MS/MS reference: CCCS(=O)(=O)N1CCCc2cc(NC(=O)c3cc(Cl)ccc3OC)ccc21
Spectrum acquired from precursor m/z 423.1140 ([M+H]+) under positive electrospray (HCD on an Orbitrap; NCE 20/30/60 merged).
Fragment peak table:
(423.114 22) [C20H24ClN2O4S+],(316.097 7),(315.090 44) [C17H16ClN2O2+],(169.005 100) [C8H6ClO2+],(147.092 4) [C9H11N2+],(139.006 2),(132.081 4) [C9H10N+]
